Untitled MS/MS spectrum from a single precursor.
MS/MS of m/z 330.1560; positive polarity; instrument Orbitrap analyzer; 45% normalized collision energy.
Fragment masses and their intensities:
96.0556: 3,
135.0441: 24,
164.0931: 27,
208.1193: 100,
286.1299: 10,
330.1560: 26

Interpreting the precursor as [M+H]+ gives M = 330.1560 - 1.0073, i.e. 329.1487 Da.
19 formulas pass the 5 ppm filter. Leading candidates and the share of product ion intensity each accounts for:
C16H19N5O3 -0.2 ppm, 100%
C16H27NO2S2 +1.2 ppm, 82%
C11H20ClN9O +2.4 ppm, 100%
C10H20N9O2P +2.9 ppm, 100%
C13H20FN5O4 -3.7 ppm, 100%
Coverage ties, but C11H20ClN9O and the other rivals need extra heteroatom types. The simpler C16H19N5O3 is right (-0.2 ppm; RDBE 10).
Interpretation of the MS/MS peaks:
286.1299 C14H16N5O2+, loss of C2H4O
208.1193 C9H14N5O+, loss of C7H6O2
164.0931 C7H10N5+, loss of C9H10O3
135.0441 C8H7O2+, loss of C8H13N5O; methylenedioxybenzyl or methoxybenzoyl
Formula C16H19N5O3 - structure Nc1nc(N2CCOCC2)nc(N)c1Cc1ccc2c(c1)OCO2.
